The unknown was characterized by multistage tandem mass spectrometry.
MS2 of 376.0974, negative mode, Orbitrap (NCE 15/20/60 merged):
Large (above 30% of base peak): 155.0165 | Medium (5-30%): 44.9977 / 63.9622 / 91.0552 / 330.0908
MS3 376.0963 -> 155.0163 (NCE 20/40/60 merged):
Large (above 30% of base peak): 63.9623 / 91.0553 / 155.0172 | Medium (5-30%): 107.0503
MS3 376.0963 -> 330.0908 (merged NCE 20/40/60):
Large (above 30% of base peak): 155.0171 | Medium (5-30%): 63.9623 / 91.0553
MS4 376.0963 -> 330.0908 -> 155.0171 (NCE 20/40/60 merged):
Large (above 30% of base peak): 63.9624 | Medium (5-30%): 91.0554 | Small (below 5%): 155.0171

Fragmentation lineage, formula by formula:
C17H18N3O5S- -(C10H11N3O3)-> C7H7O2S-
C17H18N3O5S- -(CH2O2)-> C16H16N3O3S- -(C9H9N3O)-> C7H7O2S-
1. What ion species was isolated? [M+HCOO]-
2. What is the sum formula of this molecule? C16H17N3O3S
3. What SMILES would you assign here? Cc1ccc(S(=O)(=O)N2c3ccccc3NCC2C(N)=O)cc1
